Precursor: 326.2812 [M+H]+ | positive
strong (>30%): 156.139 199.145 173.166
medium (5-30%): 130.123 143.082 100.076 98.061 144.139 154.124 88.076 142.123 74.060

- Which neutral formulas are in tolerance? C18H35N3O2 (+3.1 ppm), C11H32FN9O (+7.8 ppm), C13H33F2N7 (-8.1 ppm), C23H35N (-9.3 ppm)
- Top-ranked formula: C18H35N3O2
- Identify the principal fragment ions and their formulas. 199.145 C10H19N2O2+, 173.166 C9H21N2O+, 156.139 C9H18NO+, 143.082 C6H11N2O2+, 130.123 C7H16NO+
- Notable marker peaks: 100.076 = methylene-morpholinium
- Annotated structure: CC(C)CN1CCOC(CNC(=O)NCCC2CCCCC2)C1
- Which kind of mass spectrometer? Bruker timsTOF Pro 2
- CE: 40 eV
- Collision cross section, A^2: 191.0
